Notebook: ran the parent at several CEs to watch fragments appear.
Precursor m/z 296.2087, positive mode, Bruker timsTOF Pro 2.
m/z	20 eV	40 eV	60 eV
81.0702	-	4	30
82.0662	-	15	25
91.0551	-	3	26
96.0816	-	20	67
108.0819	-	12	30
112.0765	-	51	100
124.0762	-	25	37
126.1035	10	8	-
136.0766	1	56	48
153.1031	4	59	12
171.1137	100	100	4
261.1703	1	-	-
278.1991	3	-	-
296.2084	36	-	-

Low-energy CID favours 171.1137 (C8H15N2O2+), whereas high-energy CID favours 112.0765 (C6H10NO+).
Q: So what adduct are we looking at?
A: [M+H]+
Q: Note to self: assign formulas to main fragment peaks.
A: 171.1137 C8H15N2O2+, 153.1031 C8H13N2O+, 136.0766 C8H10NO+, 124.0762 C7H10NO+, 112.0765 C6H10NO+, 108.0819 C7H10N+, 96.0816 C6H10N+, 91.0551 C7H7+
Q: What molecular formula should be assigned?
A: C14H25N5O2
Q: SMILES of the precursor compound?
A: CCCn1c(C)nnc1CN1CCCC(O)(CC(N)=O)C1
